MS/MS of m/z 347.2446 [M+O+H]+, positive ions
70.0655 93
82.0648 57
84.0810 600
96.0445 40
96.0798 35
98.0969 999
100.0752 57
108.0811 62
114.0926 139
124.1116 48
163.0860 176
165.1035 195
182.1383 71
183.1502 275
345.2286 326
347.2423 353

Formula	C19H30N4O
Diagnostic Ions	70.0655 = pyrrolinium (proline/pyrrolidine immonium)
Smiles	CN1CCCC1CN1CCC(Oc2cccnc2N2CCCC2)C1
Instrument	Bruker timsTOF Pro 2
Collision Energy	20/40/60 eV combined
Ccs	181.3
